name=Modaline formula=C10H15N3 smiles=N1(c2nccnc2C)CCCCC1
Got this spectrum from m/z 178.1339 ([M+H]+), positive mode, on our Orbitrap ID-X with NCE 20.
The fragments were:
84.081 65 = C5H10N+ / 95.060 102 = C5H7N2+ / 178.134 999 = C10H16N3+
